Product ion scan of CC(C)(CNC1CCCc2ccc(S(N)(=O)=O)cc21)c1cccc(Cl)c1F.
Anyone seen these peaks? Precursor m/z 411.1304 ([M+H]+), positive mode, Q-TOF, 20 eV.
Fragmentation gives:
210.059; 100 / 202.080; 67 / 411.132; 24 / 185.053; 5 / 143.007; 3
